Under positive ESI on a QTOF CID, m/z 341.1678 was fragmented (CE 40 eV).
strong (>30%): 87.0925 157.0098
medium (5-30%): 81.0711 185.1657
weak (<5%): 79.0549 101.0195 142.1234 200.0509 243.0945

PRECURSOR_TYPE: [M+H]+. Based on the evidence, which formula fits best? C17H22F2N2O3. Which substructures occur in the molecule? amide; phenol; benzene ring; piperazine; aryl fluoride. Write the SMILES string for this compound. CC(C)CCC(=O)N1CCN(C(=O)c2c(O)cc(F)cc2F)CC1. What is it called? 1-[4-(2,4-difluoro-6-hydroxybenzoyl)piperazin-1-yl]-4-methylpentan-1-one.
